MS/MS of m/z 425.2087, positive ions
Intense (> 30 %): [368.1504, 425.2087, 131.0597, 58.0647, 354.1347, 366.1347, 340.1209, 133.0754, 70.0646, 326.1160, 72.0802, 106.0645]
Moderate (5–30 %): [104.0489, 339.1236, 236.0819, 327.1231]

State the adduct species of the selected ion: [M+H]+. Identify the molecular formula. C25H24N6O. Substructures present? phenol; tertiary amine; aniline nitrogen; benzene ring; piperazine; imidazole. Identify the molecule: meta-Hoechst. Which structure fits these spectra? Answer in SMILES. c1cc2nc(-c3ccc4nc(-c5cccc(O)c5)[nH]c4c3)[nH]c2cc1N1CCN(C)CC1. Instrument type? Orbitrap ID-X. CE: NCE 60.
